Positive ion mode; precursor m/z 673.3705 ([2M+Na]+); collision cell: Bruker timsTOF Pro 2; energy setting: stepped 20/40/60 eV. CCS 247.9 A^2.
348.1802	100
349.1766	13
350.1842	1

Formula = C18H23N5O
Precursor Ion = C36H46N10NaO2+
Fragments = 348.1802 C18H23N5NaO+
